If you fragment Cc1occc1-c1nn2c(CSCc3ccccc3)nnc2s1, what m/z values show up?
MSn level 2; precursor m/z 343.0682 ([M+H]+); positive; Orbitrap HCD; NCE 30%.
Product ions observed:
S (above 30% of base peak): 83.990; 91.054; 219.034; 343.068 | M (5-30%): 125.005
